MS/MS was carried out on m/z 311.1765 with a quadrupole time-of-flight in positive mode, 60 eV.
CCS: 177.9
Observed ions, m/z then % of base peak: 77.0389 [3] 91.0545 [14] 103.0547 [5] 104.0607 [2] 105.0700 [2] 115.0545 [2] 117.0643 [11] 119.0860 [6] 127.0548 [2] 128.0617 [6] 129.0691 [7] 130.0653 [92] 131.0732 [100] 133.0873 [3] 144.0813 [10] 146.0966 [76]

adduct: [M+H]+
formula: C19H22N2O2
precursor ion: C19H23N2O2+
name: N-(2-ethoxyphenyl)-2-(4-methyl-2,3-dihydro-1H-indol-1-yl)acetamide
smiles: CCOc1ccccc1NC(=O)CN1CCc2c(C)cccc21
